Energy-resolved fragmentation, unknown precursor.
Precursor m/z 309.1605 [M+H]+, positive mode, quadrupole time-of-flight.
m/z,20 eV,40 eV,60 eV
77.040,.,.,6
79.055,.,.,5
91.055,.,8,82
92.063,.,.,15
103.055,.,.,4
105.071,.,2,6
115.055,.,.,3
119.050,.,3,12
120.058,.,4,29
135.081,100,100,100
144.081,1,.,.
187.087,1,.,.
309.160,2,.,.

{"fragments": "135.081 C9H11O+, 120.058 C8H8O+, 119.050 C8H7O+, 92.063 C7H8+, 91.055 C7H7+", "formula": "C19H20N2O2", "smiles": "Cc1cc(CNC(=O)NCC#Cc2ccccc2)ccc1OC"}
